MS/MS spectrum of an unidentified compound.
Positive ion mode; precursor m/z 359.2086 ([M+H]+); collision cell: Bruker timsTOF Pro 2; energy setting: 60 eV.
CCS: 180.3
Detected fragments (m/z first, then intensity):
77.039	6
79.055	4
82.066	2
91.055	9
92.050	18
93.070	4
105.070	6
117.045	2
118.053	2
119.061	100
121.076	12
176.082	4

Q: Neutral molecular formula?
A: C19H26N4O3
Q: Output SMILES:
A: NC(=O)C1CCOC1CC1CCN(C(=O)c2ccnc(C3CC3)n2)CC1
